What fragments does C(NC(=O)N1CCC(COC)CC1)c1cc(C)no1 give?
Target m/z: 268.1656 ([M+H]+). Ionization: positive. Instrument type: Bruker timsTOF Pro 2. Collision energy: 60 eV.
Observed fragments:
68.0503	6
77.0384	18
79.0544	30
81.0704	18
82.0291	6
96.0447	17
96.0819	6
98.0968	100
CCS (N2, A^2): 165.6
